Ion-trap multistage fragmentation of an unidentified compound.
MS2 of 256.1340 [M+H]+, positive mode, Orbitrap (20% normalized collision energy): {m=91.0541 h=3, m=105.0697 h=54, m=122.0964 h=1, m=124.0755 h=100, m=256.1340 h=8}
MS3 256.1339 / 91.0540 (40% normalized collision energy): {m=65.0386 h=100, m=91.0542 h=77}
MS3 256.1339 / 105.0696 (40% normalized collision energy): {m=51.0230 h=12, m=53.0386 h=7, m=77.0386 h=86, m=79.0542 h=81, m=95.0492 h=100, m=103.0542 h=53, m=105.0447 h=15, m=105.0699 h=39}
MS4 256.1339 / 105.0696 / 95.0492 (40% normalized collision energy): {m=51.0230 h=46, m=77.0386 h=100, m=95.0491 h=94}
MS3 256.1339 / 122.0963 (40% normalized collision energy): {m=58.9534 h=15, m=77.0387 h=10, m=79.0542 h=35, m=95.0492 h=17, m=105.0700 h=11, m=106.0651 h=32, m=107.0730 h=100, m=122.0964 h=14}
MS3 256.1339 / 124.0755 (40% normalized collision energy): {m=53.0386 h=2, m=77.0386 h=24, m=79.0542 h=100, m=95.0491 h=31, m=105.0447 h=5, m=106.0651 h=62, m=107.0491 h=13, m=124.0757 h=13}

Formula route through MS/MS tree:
C16H18NO2+, minus C9H11NO2 gives C7H7+
C16H18NO2+, minus C8H9NO2 gives C8H9+
C16H18NO2+, minus C8H6O2 gives C8H12N+
C16H18NO2+, minus C9H8O gives C7H10NO+
{"formula": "C16H17NO2", "smiles": "c1c(C)ccc(O)c1NC(=O)CCc1ccccc1"}
